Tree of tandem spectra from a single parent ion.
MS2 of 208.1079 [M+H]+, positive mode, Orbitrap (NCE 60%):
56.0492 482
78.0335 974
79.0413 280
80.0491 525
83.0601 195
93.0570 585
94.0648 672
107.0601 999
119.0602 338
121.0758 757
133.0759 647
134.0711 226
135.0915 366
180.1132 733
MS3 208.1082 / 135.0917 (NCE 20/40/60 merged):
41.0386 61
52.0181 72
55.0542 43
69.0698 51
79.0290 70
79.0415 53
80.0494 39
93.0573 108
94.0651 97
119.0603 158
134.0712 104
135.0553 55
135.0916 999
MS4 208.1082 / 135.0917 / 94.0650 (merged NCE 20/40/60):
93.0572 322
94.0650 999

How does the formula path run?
C10H14N3O2+, minus C2H3NO2 gives C8H11N2+, minus C2H3N gives C6H8N+
formula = C10H13N3O2
smiles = O=C(O)c1cc(N2CCNCC2)ccn1
